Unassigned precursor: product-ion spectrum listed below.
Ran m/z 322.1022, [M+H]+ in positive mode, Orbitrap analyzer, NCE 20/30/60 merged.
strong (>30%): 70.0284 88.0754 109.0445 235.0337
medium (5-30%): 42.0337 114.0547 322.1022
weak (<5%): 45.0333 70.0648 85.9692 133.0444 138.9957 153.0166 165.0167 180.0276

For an [M+H]+ ion, the uncharged species has mass 322.1022 - 1.0073 = 321.0949 Da.
Within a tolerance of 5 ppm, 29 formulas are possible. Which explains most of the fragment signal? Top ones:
C15H16FN3O2S +0.6 ppm, 100%
C14H18ClF2NO3 +1.9 ppm, 96%
C13H18F2NO4P +2.4 ppm, 96%
C10H11F4N7O -3.7 ppm, 90%
Looks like C15H16FN3O2S is the answer: fragments fit, +0.6 ppm, RDBE 9.
Fragment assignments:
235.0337 C11H8FN2OS+, loss of morpholine (C4H9NO)
114.0547 C5H8NO2+, loss of C10H9FN2S
109.0445 C7H6F+, loss of C8H11N3O2S; fluorobenzyl
88.0754 C4H10NO+, loss of C11H7FN2OS
70.0284 C3H4NO+, loss of C12H13FN2OS
Annotation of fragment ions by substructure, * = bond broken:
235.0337 *C(=O)Nc1ncc(Cc2cccc(F)c2)s1
114.0547 *C(=O)N1CCOCC1
109.0445 *Cc1cccc(F)c1
88.0754 *N1CCOCC1
It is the C15H16FN3O2S compound drawn as O=C(Nc1ncc(Cc2cccc(F)c2)s1)N1CCOCC1.
